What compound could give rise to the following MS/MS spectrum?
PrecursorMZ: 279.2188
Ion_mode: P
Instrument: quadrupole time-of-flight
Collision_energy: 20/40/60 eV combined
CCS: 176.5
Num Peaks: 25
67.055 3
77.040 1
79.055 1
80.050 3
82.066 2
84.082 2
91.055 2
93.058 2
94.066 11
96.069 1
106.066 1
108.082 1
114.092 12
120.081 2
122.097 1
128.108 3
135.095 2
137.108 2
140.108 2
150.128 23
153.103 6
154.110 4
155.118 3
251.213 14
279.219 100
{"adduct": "[M+H]+", "formula": "C15H26N4O", "groups": "alcohol; tertiary amine; piperidine", "smiles": "N1(Cc2cn(C3CCC(C)(C)C3)nn2)CCC(O)CC1"}
